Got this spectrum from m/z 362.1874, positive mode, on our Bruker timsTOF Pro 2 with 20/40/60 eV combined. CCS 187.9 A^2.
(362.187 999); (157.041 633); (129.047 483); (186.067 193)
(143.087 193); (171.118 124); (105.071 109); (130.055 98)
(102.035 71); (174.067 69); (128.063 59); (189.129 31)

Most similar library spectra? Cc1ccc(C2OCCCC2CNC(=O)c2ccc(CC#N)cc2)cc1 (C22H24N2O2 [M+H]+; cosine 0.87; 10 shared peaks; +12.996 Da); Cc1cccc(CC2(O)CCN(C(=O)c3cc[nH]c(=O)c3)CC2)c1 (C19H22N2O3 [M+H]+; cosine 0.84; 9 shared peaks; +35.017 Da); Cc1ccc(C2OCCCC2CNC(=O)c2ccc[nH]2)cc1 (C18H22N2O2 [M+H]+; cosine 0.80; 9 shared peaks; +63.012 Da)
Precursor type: [M+H]+
Neutral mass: 361.1790
Candidate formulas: C17H26F3N3S (+0.5 ppm), C22H23N3O2 (+3.0 ppm), C15H28FN5S2 (+8.6 ppm); 56 CHNOPSFCl formulas within 10 ppm
Assigned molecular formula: C22H23N3O2
Structure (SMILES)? Cc1ccc(C2OCCCC2CNC(=O)c2ccnc3ccncc23)cc1
